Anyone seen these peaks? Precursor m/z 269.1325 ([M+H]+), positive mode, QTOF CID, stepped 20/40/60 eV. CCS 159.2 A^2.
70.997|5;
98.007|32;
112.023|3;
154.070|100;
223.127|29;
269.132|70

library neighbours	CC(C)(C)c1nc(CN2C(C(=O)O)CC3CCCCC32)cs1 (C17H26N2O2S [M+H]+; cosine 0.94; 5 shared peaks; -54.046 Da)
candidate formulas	C13H20N2O2S (+2.5 ppm), C12H22ClFO3 (+4.0 ppm), C18H17FO (-4.2 ppm); 18 CHNOPSFCl formulas within 10 ppm
formula	C13H20N2O2S
smiles	CC(C)(C)c1nc(CN2CCCC2C(=O)O)cs1
